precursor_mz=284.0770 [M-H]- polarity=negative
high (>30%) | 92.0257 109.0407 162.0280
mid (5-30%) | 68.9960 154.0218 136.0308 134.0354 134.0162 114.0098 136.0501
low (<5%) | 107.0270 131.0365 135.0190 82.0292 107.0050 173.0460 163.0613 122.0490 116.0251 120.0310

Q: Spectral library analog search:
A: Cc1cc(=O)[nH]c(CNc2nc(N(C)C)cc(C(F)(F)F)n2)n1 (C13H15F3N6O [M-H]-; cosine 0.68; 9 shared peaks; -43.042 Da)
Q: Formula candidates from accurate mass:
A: C11H10F3N5O (+1.9 ppm), C14H9F2N5 (+5.9 ppm), C10H20FNO3S2 (-9.1 ppm); 28 CHNOPSFCl formulas within 10 ppm
Q: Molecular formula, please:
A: C11H10F3N5O
Q: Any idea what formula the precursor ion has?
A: C11H9F3N5O-
Q: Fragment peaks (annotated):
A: 162.0280 C5H3F3N3-, 154.0218 C6H2F2N3-, 136.0501 C6H6N3O-, 136.0308 C6H3FN3-, 134.0162 C6HFN3-, 109.0407 C5H5N2O-, 92.0257 C4H2N3-, 68.9960 CF3-
Q: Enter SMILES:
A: Cc1cc(=O)[nH]c(CNc2nccc(C(F)(F)F)n2)n1
Q: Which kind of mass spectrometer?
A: Bruker timsTOF Pro 2
Q: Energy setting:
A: 60 eV
Q: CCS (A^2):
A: 163.2
